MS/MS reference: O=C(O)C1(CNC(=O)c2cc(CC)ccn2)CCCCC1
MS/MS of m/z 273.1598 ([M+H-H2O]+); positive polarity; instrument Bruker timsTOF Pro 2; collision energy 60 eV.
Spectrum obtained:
# strong, over 30%
77.0385 [C6H5+]	79.0542 [C6H7+]	106.0654 [C7H8N+]
# medium, 5 to 30%
67.0542 [C5H7+]
# weak, up to 5%
93.0698 [C7H9+]	95.0850 [C7H11+]
CCS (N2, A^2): 164.6
